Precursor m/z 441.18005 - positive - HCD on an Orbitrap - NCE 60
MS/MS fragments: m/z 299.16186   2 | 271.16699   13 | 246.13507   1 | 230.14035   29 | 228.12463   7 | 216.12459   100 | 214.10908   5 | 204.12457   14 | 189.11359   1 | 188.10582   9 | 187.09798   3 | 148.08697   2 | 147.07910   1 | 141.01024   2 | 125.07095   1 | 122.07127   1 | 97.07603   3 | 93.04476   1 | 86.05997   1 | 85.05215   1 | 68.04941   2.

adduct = [M+H]+
formula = C22H25ClN6O2
smiles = c1cc(Cl)ccc1OCC(=O)N1CCN(c2cc(-n3nc(C)cc3C)nc(C)n2)CC1
